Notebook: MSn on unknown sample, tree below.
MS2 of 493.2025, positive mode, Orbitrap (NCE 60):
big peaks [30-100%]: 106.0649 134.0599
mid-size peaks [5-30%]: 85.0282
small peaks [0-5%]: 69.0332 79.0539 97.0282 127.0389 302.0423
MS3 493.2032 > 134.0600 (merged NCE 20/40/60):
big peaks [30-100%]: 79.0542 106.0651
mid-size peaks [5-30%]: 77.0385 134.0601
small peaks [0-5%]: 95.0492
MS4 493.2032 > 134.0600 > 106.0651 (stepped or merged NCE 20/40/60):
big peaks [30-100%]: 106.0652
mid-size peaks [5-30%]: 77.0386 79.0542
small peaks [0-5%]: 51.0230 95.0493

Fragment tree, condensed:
C20H33N2O12+ -(C12H25NO11)-> C8H8NO+ -(CO)-> C7H8N+
Question: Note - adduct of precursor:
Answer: [M+NH4]+
Question: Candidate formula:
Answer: C20H29NO12
Question: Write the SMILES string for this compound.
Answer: NC(=O)C(OC1OC(COC2OC(CO)C(O)C(O)C2O)C(O)C(O)C1O)c1ccccc1
